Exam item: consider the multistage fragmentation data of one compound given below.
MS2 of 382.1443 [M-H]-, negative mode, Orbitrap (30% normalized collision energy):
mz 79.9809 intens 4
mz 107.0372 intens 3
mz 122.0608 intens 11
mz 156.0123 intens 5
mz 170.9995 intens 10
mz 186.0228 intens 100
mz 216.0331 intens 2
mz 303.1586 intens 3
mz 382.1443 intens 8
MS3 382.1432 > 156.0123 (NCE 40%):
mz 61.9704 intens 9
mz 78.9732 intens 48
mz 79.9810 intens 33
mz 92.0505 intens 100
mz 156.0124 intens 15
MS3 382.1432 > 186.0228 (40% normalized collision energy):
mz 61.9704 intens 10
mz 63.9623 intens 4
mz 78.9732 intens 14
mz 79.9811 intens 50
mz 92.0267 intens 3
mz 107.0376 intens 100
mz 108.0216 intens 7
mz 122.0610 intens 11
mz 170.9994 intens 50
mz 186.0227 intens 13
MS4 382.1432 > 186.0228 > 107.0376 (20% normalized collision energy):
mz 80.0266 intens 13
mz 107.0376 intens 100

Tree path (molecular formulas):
C17H24N3O5S- -(C11H18N2O3)-> C6H6NO2S-
C17H24N3O5S- -(C10H16N2O2)-> C7H8NO3S- -(CH3O2S)-> C6H5NO-
{"formula": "C17H25N3O5S", "class": "Benzenesulfonamides", "smiles": "C=CCN1CCCC1CNC(=O)c1cc(S(N)(=O)=O)cc(OC)c1OC", "name": "Veralipride"}
